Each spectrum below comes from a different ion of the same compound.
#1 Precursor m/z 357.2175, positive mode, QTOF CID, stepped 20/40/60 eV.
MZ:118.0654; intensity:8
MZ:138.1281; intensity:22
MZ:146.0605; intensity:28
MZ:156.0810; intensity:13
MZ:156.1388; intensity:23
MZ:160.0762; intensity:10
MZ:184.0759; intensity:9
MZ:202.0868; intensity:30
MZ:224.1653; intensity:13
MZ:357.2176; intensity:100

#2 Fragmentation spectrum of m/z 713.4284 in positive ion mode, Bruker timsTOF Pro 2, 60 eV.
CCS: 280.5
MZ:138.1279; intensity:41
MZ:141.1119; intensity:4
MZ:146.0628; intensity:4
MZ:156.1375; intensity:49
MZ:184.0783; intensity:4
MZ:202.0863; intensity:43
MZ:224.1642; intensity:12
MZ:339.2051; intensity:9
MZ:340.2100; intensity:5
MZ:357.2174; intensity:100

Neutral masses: 356.2102 from 357.2175 as [M+H]+; 356.2106 from 713.4284 as [2M+H]+.
1. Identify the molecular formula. C21H28N2O3
2. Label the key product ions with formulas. from the [2M+H]+ precursor, 357.2174 C21H29N2O3+, 224.1642 C13H22NO2+, 202.0863 C12H12NO2+, 156.1375 C9H18NO+, 138.1279 C9H16N+
3. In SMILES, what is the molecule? CC1(C)CN(C(=O)CCCc2ccc3c(c2)CC(=O)N3)C2CCCC2O1
4. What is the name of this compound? 5-{4-[(4aR,7aR)-2,2-dimethyl-octahydrocyclopenta[b][1,4]oxazin-4-yl]-4-oxobutyl}-2,3-dihydro-1H-indol-2-one
